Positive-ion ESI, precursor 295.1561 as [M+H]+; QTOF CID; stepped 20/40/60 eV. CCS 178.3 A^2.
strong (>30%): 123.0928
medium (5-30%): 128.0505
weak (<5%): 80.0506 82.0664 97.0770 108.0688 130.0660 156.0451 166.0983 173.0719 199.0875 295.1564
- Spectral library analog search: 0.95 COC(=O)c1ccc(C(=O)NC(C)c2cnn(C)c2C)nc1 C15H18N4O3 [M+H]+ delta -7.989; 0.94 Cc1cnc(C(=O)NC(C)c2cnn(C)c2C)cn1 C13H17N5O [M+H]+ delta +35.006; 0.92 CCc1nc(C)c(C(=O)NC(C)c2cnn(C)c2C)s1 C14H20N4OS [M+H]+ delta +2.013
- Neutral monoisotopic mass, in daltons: 294.1481
- Which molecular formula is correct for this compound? C17H18N4O
- Product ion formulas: 199.0875 C12H11N2O+; 128.0505 C9H6N+; 123.0928 C7H11N2+
- rdbe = 11
- Structure, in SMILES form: Cc1c(C(C)NC(=O)c2ccc3ccccc3n2)cnn1C
- Molecule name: N-[1-(1,5-dimethyl-1H-pyrazol-4-yl)ethyl]quinoline-2-carboxamide
